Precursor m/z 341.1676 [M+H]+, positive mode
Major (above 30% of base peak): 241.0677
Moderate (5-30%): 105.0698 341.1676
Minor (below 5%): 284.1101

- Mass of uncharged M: 340.1609
- Predicted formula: C20H24N2OS
- Fragment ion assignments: 241.0677 C15H13OS+; 105.0698 C8H9+
- how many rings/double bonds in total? 10
- functional_groups: tertiary amine, benzene ring, piperazine
- Connectivity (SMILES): Cc1cccc(COc2ccc(C(=S)N3CCN(C)CC3)cc2)c1
- Instrument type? Orbitrap ID-X
- CE: 20% (normalized)
